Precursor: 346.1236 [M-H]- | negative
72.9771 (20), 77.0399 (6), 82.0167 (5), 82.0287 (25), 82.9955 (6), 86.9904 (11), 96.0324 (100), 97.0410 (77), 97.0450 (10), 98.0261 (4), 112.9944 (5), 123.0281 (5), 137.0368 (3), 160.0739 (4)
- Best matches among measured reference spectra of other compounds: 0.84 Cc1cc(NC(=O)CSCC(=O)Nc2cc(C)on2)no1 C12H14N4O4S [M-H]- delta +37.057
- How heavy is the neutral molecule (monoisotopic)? 347.1304
- From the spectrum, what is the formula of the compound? C17H21N3O3S
- Formula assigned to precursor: C17H20N3O3S-
- Fragment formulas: 97.0410 C4H5N2O-; 96.0324 C4H4N2O-; 86.9904 C3H3OS-; 82.0287 C4H4NO-; 72.9771 C2HOS-
- Structure, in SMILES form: CCC(NC(=O)CSCC(=O)Nc1cc(C)on1)c1ccccc1
- Instrument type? Bruker timsTOF Pro 2
- Energy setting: 60 eV
- CCS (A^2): 183.5
